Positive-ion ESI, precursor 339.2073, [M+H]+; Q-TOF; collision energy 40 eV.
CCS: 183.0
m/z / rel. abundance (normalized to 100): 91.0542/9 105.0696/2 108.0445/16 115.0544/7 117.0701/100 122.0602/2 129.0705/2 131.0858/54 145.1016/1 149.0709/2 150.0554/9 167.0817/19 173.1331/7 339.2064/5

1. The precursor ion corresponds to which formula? C21H27N2O2+
2. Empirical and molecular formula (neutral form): C21H26N2O2
3. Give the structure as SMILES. C(=O)(CCc1ccc(=O)[nH]c1)NC1CC(C)(C)CCc2ccccc21
4. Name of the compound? N-{7,7-dimethyl-6,7,8,9-tetrahydro-5H-benzo[7]annulen-5-yl}-3-(6-oxo-1,6-dihydropyridin-3-yl)propanamide
